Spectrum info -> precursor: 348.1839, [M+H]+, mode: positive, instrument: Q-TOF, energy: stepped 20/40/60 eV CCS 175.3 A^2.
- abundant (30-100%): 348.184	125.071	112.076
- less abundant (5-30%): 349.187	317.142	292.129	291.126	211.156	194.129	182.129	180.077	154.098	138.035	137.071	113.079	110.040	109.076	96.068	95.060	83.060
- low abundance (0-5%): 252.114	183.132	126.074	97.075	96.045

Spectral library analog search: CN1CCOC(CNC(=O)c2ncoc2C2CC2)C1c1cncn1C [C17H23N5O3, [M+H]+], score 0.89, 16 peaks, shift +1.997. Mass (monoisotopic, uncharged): 347.1758. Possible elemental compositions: C9H24ClF2N9O (+1.7 ppm), C15H27FN3O3P (-2.3 ppm), C17H22FN5O2 (+2.5 ppm), C9H26FN7O4S (+4.4 ppm), C15H21F4N5 (+9.5 ppm); 39 CHNOPSFCl formulas within 10 ppm. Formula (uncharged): C17H22FN5O2. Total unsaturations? 9. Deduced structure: c1ncn(C)c1C1C(CNC(=O)Cc2ncccc2F)OCCN1C.
